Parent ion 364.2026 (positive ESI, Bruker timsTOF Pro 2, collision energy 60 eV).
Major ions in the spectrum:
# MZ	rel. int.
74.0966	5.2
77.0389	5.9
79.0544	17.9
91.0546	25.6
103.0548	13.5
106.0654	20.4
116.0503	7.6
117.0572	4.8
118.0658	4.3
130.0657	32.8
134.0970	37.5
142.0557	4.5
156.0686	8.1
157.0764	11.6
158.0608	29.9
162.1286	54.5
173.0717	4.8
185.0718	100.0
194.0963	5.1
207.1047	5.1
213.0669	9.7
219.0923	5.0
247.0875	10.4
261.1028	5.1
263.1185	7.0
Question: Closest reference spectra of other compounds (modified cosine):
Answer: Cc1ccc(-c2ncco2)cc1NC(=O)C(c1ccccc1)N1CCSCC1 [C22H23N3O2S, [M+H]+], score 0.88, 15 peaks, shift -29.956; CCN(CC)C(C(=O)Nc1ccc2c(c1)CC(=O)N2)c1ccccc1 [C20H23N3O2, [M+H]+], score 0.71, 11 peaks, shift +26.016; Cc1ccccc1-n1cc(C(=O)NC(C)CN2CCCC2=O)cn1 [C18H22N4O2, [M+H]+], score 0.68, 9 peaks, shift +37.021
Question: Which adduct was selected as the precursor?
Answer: [M+H]+
Question: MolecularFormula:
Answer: C22H25N3O2
Question: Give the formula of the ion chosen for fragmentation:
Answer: C22H26N3O2+
Question: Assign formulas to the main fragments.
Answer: 185.0718 C11H9N2O+; 162.1286 C11H16N+; 158.0608 C10H8NO+; 134.0970 C9H12N+; 130.0657 C9H8N+
Question: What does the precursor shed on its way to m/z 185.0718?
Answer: C11H17NO
Question: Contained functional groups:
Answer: amide, tertiary amine, benzene ring
Question: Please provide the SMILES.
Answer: CCN(CC)C(C(=O)Nc1cc(-c2ncco2)ccc1C)c1ccccc1
